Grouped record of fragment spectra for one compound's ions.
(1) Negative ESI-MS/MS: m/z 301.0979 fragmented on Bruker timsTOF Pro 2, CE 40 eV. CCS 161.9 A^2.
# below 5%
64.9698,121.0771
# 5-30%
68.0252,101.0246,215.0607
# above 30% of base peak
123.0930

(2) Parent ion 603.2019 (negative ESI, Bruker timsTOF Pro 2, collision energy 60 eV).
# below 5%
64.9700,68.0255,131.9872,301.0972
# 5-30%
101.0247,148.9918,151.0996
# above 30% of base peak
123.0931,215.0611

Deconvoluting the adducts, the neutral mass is 302.1052 from 301.0979 as [M-H]-, 302.1046 from 603.2019 as [2M-H]-.
Formula: C11H18N4O4S
Fragments: from the [M-H]- precursor, 215.0607 C7H11N4O2S-; 123.0930 C7H11N2-; 68.0252 C2H2N3-; 64.9698 HO2S-
Smiles: O=C(O)CCCS(=O)(=O)N1CCCC(n2ccnn2)C1
